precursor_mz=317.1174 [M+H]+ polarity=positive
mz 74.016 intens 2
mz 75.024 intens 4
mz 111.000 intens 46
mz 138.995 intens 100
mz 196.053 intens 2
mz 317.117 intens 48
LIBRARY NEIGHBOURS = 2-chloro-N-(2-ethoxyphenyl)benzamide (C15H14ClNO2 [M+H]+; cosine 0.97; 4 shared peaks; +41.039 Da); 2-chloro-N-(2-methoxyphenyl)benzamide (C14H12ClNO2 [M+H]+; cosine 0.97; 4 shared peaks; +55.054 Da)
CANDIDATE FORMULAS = C14H22ClN2O2P (-2.0 ppm), C16H17ClN4O (+3.3 ppm), C11H23ClFN2O3P (-5.6 ppm); 59 CHNOPSFCl formulas within 10 ppm
FORMULA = C16H17ClN4O
SMILES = O=C(c1ccc(Cl)cc1)N1CCCN(c2cnccn2)CC1
INSTRUMENT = Bruker timsTOF Pro 2
COLLISION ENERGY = 20/40/60 eV combined
CCS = 170.2
